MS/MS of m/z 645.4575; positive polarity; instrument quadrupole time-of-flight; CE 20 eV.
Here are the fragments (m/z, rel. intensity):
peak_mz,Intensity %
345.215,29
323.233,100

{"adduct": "[2M+H]+", "formula": "C18H30N2O3"}
